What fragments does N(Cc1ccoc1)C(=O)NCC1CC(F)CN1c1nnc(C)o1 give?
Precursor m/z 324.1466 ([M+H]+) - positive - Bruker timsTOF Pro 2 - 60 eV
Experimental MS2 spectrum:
x = [80.0503,81.0344,82.0294,82.0664,83.0246,85.0402,88.0566,96.0084,102.0719,108.0453,123.0559,125.0714,129.0465,143.0620,144.0705,145.0780,159.1044,165.0777,171.0557,185.0844]
RelativeIntensity = [25,12,29,6,100,4,5,3,16,17,4,6,4,4,4,10,4,16,4,31]
Collision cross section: 174.9
